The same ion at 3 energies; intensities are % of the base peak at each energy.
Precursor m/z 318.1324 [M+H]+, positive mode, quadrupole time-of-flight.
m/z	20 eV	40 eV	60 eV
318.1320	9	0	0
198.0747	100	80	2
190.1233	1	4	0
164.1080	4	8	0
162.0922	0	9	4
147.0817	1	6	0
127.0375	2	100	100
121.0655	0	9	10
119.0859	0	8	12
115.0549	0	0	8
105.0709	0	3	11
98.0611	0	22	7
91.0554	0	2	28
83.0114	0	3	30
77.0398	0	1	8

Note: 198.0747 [C7H11F3NO2+] is the top peak at low CE, replaced by 127.0375 [C4H6F3O+] once the energy is high.
1. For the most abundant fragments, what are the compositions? 198.0747 C7H11F3NO2+, 127.0375 C4H6F3O+, 119.0859 C9H11+, 98.0611 C5H8NO+, 91.0554 C4H8FO+, 83.0114 C2H2F3+
2. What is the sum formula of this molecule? C15H18F3NO3
3. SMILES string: C(OC(C)C(=O)N1CCOc2ccc(C)cc2C1)C(F)(F)F
